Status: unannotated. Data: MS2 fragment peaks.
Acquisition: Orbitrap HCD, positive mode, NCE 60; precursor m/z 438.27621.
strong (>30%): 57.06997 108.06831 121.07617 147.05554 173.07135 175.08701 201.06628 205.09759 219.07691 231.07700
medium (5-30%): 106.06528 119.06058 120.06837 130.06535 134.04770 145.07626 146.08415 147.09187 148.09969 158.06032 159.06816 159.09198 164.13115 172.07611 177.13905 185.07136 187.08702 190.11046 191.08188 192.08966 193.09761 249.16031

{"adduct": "[M+H]+", "neutral_mass": "437.2678", "precursor_ion": "C26H36N3O3+", "formula": "C26H35N3O3", "rdbe": "11", "class": "Benzenoids > Benzene and substituted derivatives > N-phenylureas", "groups": "carboxylic acid; aniline nitrogen; urea; benzene ring", "smiles": "Cc1ccc(NC(=O)Nc2cc(C3CC3C(=O)O)ccc2N(CC(C)C)CC(C)C)cc1", "name": "IDO-IN-4"}
